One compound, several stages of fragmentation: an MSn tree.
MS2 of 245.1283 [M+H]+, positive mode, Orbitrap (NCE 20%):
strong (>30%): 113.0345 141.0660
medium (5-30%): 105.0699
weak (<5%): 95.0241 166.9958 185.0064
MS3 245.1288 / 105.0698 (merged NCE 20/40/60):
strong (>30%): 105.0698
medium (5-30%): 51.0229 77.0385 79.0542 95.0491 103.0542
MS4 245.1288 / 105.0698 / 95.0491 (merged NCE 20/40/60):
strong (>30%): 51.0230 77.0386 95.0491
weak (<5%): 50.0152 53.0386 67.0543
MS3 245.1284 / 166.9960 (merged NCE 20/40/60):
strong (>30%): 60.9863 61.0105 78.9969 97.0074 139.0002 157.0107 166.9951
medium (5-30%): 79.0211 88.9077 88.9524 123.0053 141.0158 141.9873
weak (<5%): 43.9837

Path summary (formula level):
C14H17N2O2+, minus C6H8N2O2 gives C8H9+
FORMULA	C14H16N2O2
CLASS	Imidazoles
SMILES	CCOC(=O)c1cncn1C(C)c1ccccc1
NAME	Etomidate
